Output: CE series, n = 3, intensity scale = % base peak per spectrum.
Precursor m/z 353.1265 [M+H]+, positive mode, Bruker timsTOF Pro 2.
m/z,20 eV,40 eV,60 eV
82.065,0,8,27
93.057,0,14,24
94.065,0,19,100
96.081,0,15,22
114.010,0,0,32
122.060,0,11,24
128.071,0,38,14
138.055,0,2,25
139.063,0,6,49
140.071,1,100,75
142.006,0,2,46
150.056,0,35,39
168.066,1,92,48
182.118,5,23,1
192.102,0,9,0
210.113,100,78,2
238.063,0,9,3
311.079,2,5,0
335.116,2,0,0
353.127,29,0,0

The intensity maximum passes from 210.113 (C11H16NO3+) at low energy to 94.065 (C6H8N+) at high energy.
Which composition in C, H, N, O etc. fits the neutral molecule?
C17H21ClN2O4
State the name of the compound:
N-(5-chloro-2-hydroxyphenyl)-1-(5-methyl-2-oxooxolan-3-yl)piperidine-4-carboxamide
Assigned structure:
CC1CC(N2CCC(C(=O)Nc3cc(Cl)ccc3O)CC2)C(=O)O1
